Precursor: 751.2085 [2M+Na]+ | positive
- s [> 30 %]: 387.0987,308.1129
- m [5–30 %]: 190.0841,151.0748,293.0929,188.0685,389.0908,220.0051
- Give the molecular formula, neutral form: C17H20N2O5S
- Assign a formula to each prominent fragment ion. 387.0987 C17H20N2NaO5S+, 190.0841 C9H13NNaO2+, 151.0748 C9H11O2+
- Putative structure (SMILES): COc1ccc(CNC(=O)c2ccccc2NS(C)(=O)=O)cc1OC
- Instrument: Bruker timsTOF Pro 2
- Collision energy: 60 eV
- CCS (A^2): 246.4
